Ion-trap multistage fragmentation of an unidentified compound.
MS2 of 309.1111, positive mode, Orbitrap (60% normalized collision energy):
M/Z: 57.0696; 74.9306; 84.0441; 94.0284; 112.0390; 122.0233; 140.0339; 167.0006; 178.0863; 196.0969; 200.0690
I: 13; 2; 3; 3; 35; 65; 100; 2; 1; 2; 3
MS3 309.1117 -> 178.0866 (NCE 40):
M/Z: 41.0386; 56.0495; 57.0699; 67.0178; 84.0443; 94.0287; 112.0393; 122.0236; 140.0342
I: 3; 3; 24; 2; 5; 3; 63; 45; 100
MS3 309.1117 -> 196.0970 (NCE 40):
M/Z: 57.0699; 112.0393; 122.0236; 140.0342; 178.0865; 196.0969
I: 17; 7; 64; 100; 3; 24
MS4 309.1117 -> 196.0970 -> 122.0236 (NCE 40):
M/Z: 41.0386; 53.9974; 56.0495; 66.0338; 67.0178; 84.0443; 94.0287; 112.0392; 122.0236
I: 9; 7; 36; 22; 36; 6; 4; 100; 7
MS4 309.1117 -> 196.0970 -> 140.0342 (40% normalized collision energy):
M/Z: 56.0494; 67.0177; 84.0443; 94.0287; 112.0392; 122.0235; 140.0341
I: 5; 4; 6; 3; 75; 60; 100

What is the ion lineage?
C14H18ClN4O2+ -(C4H6ClN3)-> C10H12NO2+
Question: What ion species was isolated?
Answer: [M+H]+
Question: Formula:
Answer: C14H17ClN4O2
Question: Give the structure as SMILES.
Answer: Cc1[nH]nc(NC(=O)c2cccn(CC(C)C)c2=O)c1Cl
